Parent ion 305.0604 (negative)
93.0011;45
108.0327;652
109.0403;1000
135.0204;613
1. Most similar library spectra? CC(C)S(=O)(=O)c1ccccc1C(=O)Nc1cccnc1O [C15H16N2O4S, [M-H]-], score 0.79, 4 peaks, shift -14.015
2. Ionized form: [M-H]-
3. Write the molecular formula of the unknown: C14H14N2O4S
4. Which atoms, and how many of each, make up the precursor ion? C14H13N2O4S-
5. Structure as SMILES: N(C(=O)c1ccccc1S(=O)(=O)CC)c1cnccc1O
6. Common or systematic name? 2-(ethanesulfonyl)-N-(4-hydroxypyridin-3-yl)benzamide
7. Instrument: Bruker timsTOF Pro 2
8. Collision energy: 60 eV
9. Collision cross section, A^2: 165.9
